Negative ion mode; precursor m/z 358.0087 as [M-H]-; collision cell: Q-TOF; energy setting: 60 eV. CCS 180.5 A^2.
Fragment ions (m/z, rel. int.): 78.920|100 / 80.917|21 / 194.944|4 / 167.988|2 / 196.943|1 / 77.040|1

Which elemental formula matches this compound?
C17H14BrNO3
Propose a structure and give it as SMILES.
O=C(NC(CO)c1ccccc1)c1cc2cc(Br)ccc2o1
